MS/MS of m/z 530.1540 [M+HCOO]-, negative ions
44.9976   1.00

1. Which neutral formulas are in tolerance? C25H22F3N3O4 (-0.9 ppm), C19H28Cl2F3N5O2 (-2.9 ppm), C17H30Cl2FN7O2S (+3.1 ppm); 168 CHNOPSFCl formulas within 5 ppm
2. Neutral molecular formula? C25H22F3N3O4
3. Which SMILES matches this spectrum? COc1ccc(CCn2c(=O)c3ncccc3n(Cc3cccc(C(F)(F)F)c3)c2=O)cc1OC
4. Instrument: Orbitrap ID-X
5. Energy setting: NCE 15%
